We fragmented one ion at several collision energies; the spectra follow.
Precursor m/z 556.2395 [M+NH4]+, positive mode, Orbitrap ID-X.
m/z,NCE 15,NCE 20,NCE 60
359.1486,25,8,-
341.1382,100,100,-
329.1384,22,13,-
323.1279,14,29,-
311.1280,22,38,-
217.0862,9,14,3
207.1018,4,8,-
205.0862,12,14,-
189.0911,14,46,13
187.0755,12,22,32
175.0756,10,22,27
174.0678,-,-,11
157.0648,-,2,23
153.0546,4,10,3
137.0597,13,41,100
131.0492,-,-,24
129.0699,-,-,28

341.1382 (C20H21O5+) is most intense at low collision energy but is overtaken by 137.0597 (C8H9O2+) at high collision energy.
fragments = 359.1486 C20H23O6+; 341.1382 C20H21O5+; 329.1384 C19H21O5+; 323.1279 C20H19O4+; 311.1280 C19H19O4+; 217.0862 C13H13O3+; 205.0862 C12H13O3+; 189.0911 C12H13O2+
formula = C26H34O12
class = Lignans, neolignans and related compounds / Lignan glycosides
smiles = COc1cc(C(O)C2COC(c3ccc(OC4OC(CO)C(O)C(O)C4O)c(OC)c3)C2CO)ccc1O
name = challenge-125
